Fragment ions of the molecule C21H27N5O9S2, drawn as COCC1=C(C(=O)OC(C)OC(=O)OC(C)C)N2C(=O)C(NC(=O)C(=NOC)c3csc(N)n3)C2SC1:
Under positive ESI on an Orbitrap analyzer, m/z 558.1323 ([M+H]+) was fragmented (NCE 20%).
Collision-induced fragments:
TALL (over 30%):
410.0587 [C15H16N5O5S2+] 241.0381
MEDIUM (5 to 30%):
382.0636 [C14H16N5O4S2+] 324.0580 [C12H14N5O2S2+] 306.0474 [C12H12N5OS2+] 285.0107 [C9H9N4O3S2+] 225.0327 [C9H9N2O3S+] 167.0269 [C7H7N2OS+]
